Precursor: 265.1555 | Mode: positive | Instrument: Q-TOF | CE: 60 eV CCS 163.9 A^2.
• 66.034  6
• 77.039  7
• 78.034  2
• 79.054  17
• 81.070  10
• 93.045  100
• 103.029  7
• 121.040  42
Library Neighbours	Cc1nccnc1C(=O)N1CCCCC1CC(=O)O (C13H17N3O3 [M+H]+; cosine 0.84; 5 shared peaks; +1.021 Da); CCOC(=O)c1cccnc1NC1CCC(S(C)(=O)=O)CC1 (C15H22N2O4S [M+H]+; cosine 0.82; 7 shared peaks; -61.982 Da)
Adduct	[M+H]+
Formula	C14H20N2O3
Groups	ester; alcohol; pyridine
Smiles	c1ccnc(NC2CCC(O)CC2)c1C(=O)OCC
Name	ethyl 2-{[(1r,4r)-4-hydroxycyclohexyl]amino}pyridine-3-carboxylate
